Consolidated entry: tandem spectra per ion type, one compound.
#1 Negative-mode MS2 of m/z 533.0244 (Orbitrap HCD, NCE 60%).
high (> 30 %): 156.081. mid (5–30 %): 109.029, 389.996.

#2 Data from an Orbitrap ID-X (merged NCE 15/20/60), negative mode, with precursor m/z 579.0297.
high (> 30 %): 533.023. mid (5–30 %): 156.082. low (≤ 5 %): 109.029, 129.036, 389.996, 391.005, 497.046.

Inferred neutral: 534.0317 from 533.0244 as [M-H]-, 534.0315 from 579.0297 as [M+HCOO]-
Q: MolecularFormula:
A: C25H18Cl3FN2O4
Q: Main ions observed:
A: from the [M-H]- precursor, 156.081 C11H10N-
Q: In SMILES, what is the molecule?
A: C(C)(C)(F)c1onc(-c2c(Cl)cc(Cl)cc2Cl)c1C(=O)n1cc(C)c2c(C=CC(=O)O)cccc21
Q: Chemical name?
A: Safusidenib
